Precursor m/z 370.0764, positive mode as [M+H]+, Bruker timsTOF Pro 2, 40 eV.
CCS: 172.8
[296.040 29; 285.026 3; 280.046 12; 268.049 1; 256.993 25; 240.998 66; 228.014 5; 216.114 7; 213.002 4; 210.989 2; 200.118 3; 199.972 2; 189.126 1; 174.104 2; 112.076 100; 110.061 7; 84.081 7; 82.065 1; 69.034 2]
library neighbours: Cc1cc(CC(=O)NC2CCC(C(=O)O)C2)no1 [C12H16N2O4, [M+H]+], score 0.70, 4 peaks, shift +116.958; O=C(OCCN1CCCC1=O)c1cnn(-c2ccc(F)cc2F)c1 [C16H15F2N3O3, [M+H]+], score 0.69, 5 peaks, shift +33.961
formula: C15H20BrN3O3
smiles: CCOC(=O)c1nc(N(C)CCN2CCCC2=O)ccc1Br
name: ethyl 3-bromo-6-{methyl[2-(2-oxopyrrolidin-1-yl)ethyl]amino}pyridine-2-carboxylate
